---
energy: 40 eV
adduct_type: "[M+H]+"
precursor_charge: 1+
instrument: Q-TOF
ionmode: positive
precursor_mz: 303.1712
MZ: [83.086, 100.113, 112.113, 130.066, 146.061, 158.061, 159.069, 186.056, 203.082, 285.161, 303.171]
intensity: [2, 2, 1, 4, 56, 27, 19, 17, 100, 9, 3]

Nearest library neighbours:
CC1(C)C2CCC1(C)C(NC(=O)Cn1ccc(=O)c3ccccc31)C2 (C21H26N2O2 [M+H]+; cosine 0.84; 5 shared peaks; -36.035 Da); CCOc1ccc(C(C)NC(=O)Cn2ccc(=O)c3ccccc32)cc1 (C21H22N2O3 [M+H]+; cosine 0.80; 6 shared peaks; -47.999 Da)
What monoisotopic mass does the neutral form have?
302.1630
Formula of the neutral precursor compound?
C17H22N2O3
Which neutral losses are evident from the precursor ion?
H2O (water) to 285.161
Notes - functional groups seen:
amide; alcohol; benzene ring; pyridine
Deduced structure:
CC(C)(O)C(C)(C)NC(=O)Cn1ccc(=O)c2ccccc21
